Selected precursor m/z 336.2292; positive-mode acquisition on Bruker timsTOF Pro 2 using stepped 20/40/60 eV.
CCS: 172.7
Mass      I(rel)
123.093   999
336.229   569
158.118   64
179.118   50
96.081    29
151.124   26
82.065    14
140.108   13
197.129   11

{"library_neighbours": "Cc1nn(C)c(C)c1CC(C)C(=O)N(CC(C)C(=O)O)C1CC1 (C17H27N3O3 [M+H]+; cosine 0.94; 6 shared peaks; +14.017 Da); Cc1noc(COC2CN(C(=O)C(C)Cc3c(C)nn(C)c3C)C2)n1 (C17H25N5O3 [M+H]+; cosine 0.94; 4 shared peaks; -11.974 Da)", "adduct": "[M+H]+", "formula": "C18H29N3O3", "smiles": "Cc1nn(C)c(C)c1CC(C)C(=O)N1CCCC(CCC(=O)O)C1", "name": "3-{1-[2-methyl-3-(1,3,5-trimethyl-1H-pyrazol-4-yl)propanoyl]piperidin-3-yl}propanoic acid"}
